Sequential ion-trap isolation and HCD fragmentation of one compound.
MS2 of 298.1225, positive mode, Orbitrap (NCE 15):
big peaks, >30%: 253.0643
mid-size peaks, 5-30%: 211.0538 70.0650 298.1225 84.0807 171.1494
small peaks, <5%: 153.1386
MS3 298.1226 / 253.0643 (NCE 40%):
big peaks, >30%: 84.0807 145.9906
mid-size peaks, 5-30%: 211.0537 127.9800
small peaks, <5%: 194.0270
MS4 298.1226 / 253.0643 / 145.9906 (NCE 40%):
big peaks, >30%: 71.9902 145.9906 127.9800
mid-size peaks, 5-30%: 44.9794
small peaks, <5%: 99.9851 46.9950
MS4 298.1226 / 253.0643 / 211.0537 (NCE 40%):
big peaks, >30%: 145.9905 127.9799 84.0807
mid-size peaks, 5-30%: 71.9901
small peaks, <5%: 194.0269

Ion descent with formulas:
C13H20N3O3S+, minus C2H7N gives C11H13N2O3S+, minus C2H2O gives C9H11N2O2S+
Adduct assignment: [M+H]+. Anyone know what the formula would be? C13H19N3O3S. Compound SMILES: CCNC(=O)CC1CCCCN1C(=O)c1csc(=O)[nH]1.
